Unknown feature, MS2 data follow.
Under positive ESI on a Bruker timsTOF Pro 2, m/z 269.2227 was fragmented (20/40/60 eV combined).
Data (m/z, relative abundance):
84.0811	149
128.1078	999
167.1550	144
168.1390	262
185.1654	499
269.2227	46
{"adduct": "[M+H]+", "formula": "C15H28N2O2", "smiles": "CCC(C)C(=O)NCCN(C(=O)C(C)CC)C1CC1"}
